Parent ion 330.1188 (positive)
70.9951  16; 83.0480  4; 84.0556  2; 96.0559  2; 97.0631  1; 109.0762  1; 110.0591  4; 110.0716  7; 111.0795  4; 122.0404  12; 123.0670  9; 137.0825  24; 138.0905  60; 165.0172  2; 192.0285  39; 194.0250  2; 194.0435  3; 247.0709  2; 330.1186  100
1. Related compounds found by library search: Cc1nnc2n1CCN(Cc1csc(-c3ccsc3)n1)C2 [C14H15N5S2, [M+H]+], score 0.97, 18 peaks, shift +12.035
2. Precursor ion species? [M+H]+
3. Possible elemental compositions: C10H24ClN5OS2 (+1.3 ppm), C16H16FN5S (+1.5 ppm), C13H14F3N5O2 (+4.8 ppm), C11H19N7OS2 (+6.9 ppm), C18H14F3N3 (-7.5 ppm); 54 CHNOPSFCl formulas within 10 ppm
4. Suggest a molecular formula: C16H16FN5S
5. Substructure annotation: tertiary amine; benzene ring; thiazole; aryl fluoride
6. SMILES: Cc1nnc2n1CCN(Cc1csc(-c3ccc(F)cc3)n1)C2
7. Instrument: Bruker timsTOF Pro 2
8. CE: stepped 20/40/60 eV
9. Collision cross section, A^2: 168.7
